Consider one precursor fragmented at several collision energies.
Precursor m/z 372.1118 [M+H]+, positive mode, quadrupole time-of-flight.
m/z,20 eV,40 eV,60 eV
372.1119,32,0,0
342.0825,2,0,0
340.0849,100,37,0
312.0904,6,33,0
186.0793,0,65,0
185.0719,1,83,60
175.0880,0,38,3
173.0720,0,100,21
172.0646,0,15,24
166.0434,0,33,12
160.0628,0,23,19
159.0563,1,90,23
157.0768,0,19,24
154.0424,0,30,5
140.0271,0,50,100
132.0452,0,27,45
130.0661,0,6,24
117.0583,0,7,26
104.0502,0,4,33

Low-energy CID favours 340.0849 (C18H15ClN3O2+), whereas high-energy CID favours 140.0271 (C7H7ClN+).
{"fragments": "340.0849 C18H15ClN3O2+; 312.0904 C17H15ClN3O+; 166.0434 C9H9ClN+; 157.0768 C10H9N2+; 154.0424 C8H9ClN+; 140.0271 C7H7ClN+; 132.0452 C8H6NO+; 130.0661 C9H8N+", "formula": "C19H18ClN3O3", "smiles": "COCc1nc2cc(NC3CCN(c4cccc(Cl)c4)C3=O)ccc2o1"}
